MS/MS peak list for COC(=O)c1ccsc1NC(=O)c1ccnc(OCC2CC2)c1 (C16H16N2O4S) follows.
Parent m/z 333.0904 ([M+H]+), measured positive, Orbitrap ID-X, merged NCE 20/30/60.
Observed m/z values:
x = [55.054, 94.028, 122.023, 135.985, 151.980, 201.012, 229.007, 235.034, 247.017, 279.043, 301.064, 333.089]
h = [200, 43, 139, 44, 40, 66, 85, 36, 999, 491, 51, 53]
